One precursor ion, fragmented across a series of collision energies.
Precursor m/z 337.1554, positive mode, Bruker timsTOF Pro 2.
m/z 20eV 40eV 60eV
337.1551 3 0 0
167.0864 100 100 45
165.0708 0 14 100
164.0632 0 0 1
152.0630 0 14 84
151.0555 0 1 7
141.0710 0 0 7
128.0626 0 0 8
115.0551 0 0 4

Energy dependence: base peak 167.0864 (C13H11+) at low CE -> 165.0708 (C13H9+) at high CE.
How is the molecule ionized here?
[M+H]+
Label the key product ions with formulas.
167.0864 C13H11+; 165.0708 C13H9+; 152.0630 C12H8+
Suggest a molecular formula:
C20H20N2O3
Annotated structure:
CN(Cc1cccc(-c2ccccc2)c1)C(=O)CC1CC(=O)NC1=O
